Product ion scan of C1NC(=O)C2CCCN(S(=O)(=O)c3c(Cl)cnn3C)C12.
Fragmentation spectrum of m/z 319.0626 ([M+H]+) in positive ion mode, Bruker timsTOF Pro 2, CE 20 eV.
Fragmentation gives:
>30% at m/z 319.0629 [C11H16ClN4O3S+]; 175.0540 [C6H11N2O2S+].
5-30% at m/z 139.0870 [C7H11N2O+]; 117.0218 [C4H6ClN2+]; 123.0920 [C7H11N2+]; 203.0491 [C7H11N2O3S+]; 124.0760 [C7H10NO+]; 96.0816 [C6H10N+].
CCS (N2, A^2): 169.2
